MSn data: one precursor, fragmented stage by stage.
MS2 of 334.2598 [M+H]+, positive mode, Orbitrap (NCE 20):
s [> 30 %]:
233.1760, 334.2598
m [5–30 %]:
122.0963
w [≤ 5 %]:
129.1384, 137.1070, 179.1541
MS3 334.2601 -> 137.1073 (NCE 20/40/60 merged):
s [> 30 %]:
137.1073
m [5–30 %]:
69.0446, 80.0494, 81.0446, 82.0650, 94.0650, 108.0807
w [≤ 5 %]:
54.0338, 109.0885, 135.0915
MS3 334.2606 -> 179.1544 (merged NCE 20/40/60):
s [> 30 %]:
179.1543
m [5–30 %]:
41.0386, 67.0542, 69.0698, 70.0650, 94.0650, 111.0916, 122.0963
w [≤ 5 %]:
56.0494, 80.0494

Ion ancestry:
C18H32N5O+ -(C10H19N3O)-> C8H13N2+
C18H32N5O+ -(C7H13N3O)-> C11H19N2+
Best-fit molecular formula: C18H31N5O
Proposed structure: c1c(CN2CCC(NC3CCOCC3)CC2)nnn1C1CCCC1
